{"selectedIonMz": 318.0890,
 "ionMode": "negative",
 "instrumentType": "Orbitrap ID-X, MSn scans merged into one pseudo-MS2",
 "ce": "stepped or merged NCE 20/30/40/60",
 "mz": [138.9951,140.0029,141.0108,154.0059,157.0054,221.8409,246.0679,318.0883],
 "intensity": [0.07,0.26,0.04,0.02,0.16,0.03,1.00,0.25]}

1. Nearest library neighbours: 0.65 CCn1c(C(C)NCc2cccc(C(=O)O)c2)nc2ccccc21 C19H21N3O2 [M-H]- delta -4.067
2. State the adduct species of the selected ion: [M-H]-
3. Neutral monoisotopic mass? 319.0975
4. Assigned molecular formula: C17H18ClNO3
5. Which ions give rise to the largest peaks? 246.0679 C14H13ClNO-; 141.0108 C7H6ClO-; 140.0029 C7H5ClO-; 138.9951 C7H4ClO-
6. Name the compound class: Benzene and substituted derivatives / Benzoic acids and derivatives
7. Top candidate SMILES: CCOc1ccc(CNCc2ccc(C(=O)O)cc2)cc1Cl
8. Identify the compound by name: 4-{[(3-chloro-4-ethoxybenzyl)amino]methyl}benzoic acid
